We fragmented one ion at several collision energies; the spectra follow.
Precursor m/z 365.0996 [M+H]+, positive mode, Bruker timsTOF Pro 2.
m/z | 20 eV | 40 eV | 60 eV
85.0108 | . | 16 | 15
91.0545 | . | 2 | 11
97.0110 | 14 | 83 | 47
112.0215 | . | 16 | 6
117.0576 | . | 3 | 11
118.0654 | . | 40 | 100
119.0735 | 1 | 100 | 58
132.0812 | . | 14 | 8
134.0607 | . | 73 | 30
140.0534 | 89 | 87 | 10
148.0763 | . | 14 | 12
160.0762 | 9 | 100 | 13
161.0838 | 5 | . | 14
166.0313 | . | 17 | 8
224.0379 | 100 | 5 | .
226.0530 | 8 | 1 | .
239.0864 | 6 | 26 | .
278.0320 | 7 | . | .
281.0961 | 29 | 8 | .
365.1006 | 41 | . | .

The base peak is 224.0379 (C10H10NO3S+) when the collision energy is low and 118.0654 (C8H8N+) when it is high.
formula: C17H20N2O3S2
smiles: CCN(Cc1cccs1)S(=O)(=O)c1ccc2c(c1)CCN2C(C)=O
